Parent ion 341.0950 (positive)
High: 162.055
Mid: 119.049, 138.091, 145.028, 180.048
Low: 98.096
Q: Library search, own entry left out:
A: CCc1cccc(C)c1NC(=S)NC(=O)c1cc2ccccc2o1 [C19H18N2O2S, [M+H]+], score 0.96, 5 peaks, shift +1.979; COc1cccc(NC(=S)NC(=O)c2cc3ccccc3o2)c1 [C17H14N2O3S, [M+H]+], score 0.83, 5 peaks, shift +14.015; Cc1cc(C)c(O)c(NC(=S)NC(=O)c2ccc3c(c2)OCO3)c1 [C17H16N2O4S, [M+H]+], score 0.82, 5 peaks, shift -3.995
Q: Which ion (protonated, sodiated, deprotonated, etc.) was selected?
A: [M+H]+
Q: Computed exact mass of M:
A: 340.0882
Q: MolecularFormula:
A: C18H16N2O3S
Q: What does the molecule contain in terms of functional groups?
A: amide; phenol; aniline nitrogen; benzene ring; furan
Q: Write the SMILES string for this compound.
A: Cc1cc(O)c(NC(=S)NC(=O)c2cc3ccccc3o2)cc1C
Q: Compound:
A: N-[(2-hydroxy-4,5-dimethylphenyl)carbamothioyl]-1-benzofuran-2-carboxamide
Q: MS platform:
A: Orbitrap ID-X
Q: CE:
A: 30% (normalized)
